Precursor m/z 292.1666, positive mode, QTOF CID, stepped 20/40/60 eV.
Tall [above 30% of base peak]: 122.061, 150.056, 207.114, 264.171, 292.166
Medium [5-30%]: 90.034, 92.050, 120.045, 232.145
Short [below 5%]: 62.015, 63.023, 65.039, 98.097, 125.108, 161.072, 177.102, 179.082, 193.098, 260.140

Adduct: [M+H]+
Neutral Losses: CO (carbon monoxide) to 264.171
Formula: C15H21N3O3
Smiles: N1CCCN(C(=O)c2cncc(COC)c2)C(CC)C1=O
